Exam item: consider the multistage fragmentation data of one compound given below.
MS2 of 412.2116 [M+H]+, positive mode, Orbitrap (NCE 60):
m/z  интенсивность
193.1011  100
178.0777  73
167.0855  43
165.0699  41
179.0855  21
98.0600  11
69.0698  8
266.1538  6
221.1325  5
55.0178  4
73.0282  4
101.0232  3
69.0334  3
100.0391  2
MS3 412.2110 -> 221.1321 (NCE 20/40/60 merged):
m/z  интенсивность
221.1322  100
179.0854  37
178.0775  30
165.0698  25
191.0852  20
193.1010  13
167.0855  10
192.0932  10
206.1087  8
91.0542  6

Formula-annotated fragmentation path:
C24H30NO5+ -(C7H13NO5)-> C17H17+
Question: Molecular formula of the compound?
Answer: C24H29NO5
Question: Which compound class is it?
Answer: Benzene and substituted derivatives / Biphenyls and derivatives
Question: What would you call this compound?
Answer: Sacubitril
Question: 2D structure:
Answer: CCOC(=O)C(C)CC(Cc1ccc(-c2ccccc2)cc1)NC(=O)CCC(=O)O
